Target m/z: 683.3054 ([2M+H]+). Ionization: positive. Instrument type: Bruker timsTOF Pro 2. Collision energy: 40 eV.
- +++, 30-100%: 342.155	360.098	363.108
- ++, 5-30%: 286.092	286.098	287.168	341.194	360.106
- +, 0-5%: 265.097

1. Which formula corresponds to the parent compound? C17H19N5O3
2. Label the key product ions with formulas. 342.155 C17H20N5O3+, 286.092 C13H12N5O3+
3. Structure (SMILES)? Cc1cc(C(=O)Nc2ccc(-c3noc(=O)[nH]3)cc2)nn1C(C)(C)C
4. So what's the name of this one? 1-tert-butyl-5-methyl-N-[4-(5-oxo-4,5-dihydro-1,2,4-oxadiazol-3-yl)phenyl]-1H-pyrazole-3-carboxamide
